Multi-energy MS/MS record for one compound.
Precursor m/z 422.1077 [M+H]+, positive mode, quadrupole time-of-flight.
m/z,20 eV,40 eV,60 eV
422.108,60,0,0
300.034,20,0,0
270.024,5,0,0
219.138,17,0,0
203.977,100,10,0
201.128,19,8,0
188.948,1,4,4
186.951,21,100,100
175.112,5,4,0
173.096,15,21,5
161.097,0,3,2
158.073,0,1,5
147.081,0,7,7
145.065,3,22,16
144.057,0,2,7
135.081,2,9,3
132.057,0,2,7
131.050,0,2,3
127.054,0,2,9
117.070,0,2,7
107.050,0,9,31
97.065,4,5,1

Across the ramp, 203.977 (C5H7BrN3O+) is the base peak at the low end and 186.951 (C5H4BrN2O+) at the high end.
{"fragments": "300.034 C11H15BrN3O2+, 219.138 C14H19O2+, 203.977 C5H7BrN3O+, 201.128 C14H17O+, 186.951 C5H4BrN2O+, 173.096 C12H13O+, 145.065 C10H9O+, 107.050 C7H7O+", "formula": "C19H24BrN3O3", "name": "4-bromo-N-{[4-(4-ethoxyphenyl)oxan-4-yl]methyl}-1-methyl-1H-pyrazole-3-carboxamide", "smiles": "CCOc1ccc(C2(CNC(=O)c3nn(C)cc3Br)CCOCC2)cc1"}
